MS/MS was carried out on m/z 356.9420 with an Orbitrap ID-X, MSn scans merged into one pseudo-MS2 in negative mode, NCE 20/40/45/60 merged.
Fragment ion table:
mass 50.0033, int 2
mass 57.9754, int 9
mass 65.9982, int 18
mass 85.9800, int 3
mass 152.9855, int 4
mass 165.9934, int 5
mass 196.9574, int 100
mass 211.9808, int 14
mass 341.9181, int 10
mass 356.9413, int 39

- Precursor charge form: [M-H]-
- Chemical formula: C14H9Cl3N2OS
- What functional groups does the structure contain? thioether; benzene ring; imidazole; aryl chloride
- Which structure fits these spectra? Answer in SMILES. c1ccc(Oc2cc3nc(SC)[nH]c3cc2Cl)c(Cl)c1Cl
- What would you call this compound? Triclabendazole
